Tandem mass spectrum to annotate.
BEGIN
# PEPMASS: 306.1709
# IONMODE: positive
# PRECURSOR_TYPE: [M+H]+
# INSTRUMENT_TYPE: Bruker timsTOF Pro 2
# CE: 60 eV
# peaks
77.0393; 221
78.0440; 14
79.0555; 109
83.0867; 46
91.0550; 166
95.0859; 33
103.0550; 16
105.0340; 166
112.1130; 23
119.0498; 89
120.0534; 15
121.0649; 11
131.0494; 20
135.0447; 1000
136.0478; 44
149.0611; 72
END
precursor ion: C17H24NO4+
fragments: 135.0447 C8H7O2+; 105.0340 C7H5O+; 91.0550 C7H7+; 79.0555 C6H7+; 77.0393 C6H5+
diagnostic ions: 91.0550 = benzyl/tropylium, 77.0393 = phenyl
formula: C17H23NO4
groups: amide; alcohol; benzene ring
smiles: CC1(O)CCCN(C(=O)CCc2cccc3c2OCO3)CC1
